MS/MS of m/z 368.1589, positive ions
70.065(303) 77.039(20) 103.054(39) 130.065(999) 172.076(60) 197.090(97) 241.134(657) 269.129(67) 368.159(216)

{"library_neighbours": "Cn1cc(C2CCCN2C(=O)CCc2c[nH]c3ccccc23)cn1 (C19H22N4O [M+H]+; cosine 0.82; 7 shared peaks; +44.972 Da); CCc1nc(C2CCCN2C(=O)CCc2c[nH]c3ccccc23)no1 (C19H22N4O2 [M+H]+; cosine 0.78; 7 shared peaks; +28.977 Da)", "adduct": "[M+H]+", "candidate_formulas": "C12H26Cl2F3N5 (-0.3 ppm), C18H20F3N3O2 (+2.3 ppm), C21H19F2N3O (+5.5 ppm), C13H23F2N5O3S (+7.2 ppm), C24H18FN3 (+8.6 ppm); 77 CHNOPSFCl formulas within 10 ppm", "formula": "C18H20F3N3O2", "diagnostic_ions": "77.039 = phenyl, 70.065 = pyrrolinium (proline/pyrrolidine immonium)", "smiles": "O=C(NCC(F)(F)F)C1CCCN1C(=O)CCn1ccc2ccccc21", "instrument": "Bruker timsTOF Pro 2", "collision_energy": "stepped 20/40/60 eV", "ccs": "176.5"}
